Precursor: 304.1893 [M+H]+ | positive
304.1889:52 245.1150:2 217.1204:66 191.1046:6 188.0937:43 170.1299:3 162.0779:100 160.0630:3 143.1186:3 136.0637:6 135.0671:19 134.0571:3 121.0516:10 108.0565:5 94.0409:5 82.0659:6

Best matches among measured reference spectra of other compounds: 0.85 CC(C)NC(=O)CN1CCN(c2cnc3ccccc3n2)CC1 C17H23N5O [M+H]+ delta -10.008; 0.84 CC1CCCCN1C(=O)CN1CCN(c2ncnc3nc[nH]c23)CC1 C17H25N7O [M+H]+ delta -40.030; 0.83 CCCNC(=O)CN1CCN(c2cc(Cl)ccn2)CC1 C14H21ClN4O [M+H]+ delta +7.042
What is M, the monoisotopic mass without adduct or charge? 303.1808
What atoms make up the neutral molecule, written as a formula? C14H21N7O
What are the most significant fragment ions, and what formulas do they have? 217.1204 C10H13N6+, 188.0937 C9H10N5+, 162.0779 C7H8N5+
Proper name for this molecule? N-(propan-2-yl)-2-(4-{[1,2,4]triazolo[4,3-a]pyrazin-8-yl}piperazin-1-yl)acetamide
Structure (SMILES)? CC(C)NC(=O)CN1CCN(c2nccn3cnnc23)CC1
Instrument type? Bruker timsTOF Pro 2
Energy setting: 20/40/60 eV combined
